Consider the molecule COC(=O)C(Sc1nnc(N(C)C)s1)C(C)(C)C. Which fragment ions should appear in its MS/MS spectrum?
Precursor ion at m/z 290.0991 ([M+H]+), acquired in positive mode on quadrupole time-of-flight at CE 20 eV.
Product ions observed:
strong (>30%): 162.0163 [C4H8N3S2+] 230.0787 [C9H16N3S2+] 258.0733 [C10H16N3OS2+] 290.0998 [C11H20N3O2S2+]
medium (5-30%): 182.1295 202.0113 [C6H8N3OS2+]
weak (<5%): 160.0005 [C4H6N3S2+]
Ion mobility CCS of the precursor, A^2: 161.5
